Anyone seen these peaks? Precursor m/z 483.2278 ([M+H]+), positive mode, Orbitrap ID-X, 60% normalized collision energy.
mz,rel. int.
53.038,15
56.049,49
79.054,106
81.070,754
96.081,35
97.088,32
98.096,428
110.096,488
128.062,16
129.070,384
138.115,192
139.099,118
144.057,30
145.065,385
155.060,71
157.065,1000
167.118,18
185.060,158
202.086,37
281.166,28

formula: C30H30N2O4
smiles: O=C(COc1ccc2ccccc2c1)NC1CCCCC1NC(=O)COc1ccc2ccccc2c1
